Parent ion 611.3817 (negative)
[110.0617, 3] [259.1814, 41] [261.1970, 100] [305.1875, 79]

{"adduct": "[2M-H]-", "formula": "C17H26N2O3", "groups": "carboxylic acid, amide, tertiary amine, piperidine", "smiles": "O=C(O)C1(C(=O)NCC2CCCN(CC3CC3)C2)CC=CC1", "instrument": "Bruker timsTOF Pro 2", "collision_energy": "stepped 20/40/60 eV", "ccs": "246.6"}
